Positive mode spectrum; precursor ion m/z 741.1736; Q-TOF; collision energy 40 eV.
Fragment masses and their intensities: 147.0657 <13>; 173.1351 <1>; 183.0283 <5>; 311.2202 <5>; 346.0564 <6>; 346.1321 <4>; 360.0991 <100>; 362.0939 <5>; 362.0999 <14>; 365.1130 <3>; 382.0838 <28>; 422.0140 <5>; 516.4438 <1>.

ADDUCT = [2M+Na]+
FORMULA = C19H18ClNO4
GROUPS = imide; benzene ring; aryl chloride
SMILES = c1(Cl)cc2c(cc1CN1C(=O)C3C4C=CC(CC4)C3C1=O)OCCO2
